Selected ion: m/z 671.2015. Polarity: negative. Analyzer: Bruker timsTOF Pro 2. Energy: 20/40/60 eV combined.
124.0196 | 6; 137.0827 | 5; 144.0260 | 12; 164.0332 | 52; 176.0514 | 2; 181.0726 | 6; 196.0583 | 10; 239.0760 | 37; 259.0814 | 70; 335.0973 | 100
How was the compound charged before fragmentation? [2M-H]-
Which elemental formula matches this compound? C12H15F3N4O4
What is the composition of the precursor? C24H29F6N8O8-
Tentative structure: COC(CC(=O)N1Cc2nnc(C)n2CC1C(=O)O)C(F)(F)F
